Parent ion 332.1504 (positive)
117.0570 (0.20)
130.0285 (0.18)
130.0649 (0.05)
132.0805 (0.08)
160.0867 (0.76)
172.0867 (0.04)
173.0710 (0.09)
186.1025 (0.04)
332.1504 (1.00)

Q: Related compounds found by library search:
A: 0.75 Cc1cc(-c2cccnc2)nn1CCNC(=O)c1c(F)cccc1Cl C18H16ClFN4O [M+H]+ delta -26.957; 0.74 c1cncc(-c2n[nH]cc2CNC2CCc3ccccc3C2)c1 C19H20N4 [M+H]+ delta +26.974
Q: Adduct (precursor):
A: [M+H]+
Q: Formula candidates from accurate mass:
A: C19H17N5O (-0.6 ppm), C9H23FN5O5P (+3.1 ppm), C9H26N5O4PS (-3.6 ppm); 22 CHNOPSFCl formulas within 5 ppm
Q: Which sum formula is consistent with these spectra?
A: C19H17N5O
Q: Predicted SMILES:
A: Cc1cc(-c2ccncc2)nn1CCNC(=O)c1cccc(C#N)c1
Q: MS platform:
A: Orbitrap ID-X
Q: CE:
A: NCE 20/45/60 merged
